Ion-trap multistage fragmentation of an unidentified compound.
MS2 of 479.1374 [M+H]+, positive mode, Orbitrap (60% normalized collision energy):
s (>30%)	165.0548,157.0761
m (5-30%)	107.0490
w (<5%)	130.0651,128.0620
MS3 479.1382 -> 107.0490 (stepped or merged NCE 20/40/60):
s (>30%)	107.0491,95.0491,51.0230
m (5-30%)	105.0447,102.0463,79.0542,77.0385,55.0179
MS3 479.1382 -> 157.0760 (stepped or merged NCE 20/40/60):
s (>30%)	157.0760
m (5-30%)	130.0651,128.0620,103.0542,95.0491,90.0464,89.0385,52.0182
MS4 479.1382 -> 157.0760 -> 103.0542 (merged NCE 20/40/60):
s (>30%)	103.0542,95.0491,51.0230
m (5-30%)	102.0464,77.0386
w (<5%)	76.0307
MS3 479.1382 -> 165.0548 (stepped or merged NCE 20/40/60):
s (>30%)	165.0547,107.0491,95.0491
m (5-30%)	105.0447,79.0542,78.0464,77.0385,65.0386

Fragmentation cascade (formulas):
C24H23N4O5S+ -(C17H16N4O4S)-> C7H7O+
C24H23N4O5S+ -(C14H14N2O5S)-> C10H9N2+ -(C2H2N2)-> C8H7+
C24H23N4O5S+ -(C15H14N4O2S)-> C9H9O3+
Q: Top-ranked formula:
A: C24H22N4O5S
Q: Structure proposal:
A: c1ccn(-c2ccc(CN(Cc3cccc(OCC(=O)O)c3)S(=O)(=O)c3cccnc3)cc2)n1
Q: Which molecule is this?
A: Taprenepag
